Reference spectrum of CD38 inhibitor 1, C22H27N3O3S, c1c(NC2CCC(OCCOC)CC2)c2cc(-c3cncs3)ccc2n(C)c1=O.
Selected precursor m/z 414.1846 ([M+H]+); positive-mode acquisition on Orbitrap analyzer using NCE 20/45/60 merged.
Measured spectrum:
53.0384 | 21; 59.0489 | 220; 77.0594 | 24; 79.0539 | 153; 81.0695 | 539; 119.0851 | 23; 213.0487 | 25; 216.0588 | 22; 218.0509 | 42; 231.0588 | 24
243.0465 | 107; 258.0697 | 1000; 270.0701 | 57; 296.0859 | 36; 338.1325 | 166; 414.1849 | 415
